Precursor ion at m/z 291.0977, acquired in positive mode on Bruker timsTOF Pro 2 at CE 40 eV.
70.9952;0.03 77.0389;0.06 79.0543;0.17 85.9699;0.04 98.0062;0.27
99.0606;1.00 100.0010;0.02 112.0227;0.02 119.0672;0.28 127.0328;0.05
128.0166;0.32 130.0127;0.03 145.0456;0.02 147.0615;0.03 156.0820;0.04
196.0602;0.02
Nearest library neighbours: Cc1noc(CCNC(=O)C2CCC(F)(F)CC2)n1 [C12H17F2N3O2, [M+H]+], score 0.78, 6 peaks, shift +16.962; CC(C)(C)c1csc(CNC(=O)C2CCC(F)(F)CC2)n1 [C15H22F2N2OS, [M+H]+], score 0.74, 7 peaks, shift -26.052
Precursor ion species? [M+H]+
Neutral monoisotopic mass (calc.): 290.0901
Formula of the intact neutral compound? C12H16F2N2O2S
Elemental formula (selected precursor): C12H17F2N2O2S+
Enter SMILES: O=C(NCc1nc(CO)cs1)C1CCC(F)(F)CC1
